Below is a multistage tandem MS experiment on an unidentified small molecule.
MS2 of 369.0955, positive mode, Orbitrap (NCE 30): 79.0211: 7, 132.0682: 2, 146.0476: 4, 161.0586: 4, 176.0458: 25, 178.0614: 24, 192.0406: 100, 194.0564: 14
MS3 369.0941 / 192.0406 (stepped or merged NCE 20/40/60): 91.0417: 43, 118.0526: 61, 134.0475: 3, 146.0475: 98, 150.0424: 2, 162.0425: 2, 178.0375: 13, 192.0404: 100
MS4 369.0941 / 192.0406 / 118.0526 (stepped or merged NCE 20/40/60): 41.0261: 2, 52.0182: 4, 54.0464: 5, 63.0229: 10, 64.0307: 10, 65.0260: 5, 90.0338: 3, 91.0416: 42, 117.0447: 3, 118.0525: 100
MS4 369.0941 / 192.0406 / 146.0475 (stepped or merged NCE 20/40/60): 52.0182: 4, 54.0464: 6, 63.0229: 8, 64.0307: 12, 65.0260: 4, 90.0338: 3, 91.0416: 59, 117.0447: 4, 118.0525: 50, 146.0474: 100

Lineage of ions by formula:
C16H13N6O5+, minus C8H7N3O2 gives C8H6N3O3+, minus CNO3 gives C7H6N2+
C16H13N6O5+, minus C8H7N3O2 gives C8H6N3O3+, minus NO2 gives C8H6N2O+
Precursor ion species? [M+H]+. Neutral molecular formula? C16H12N6O5. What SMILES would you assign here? O=[N+]([O-])c1ccc2nc(COCc3nc4ccc([N+](=O)[O-])cc4[nH]3)[nH]c2c1.
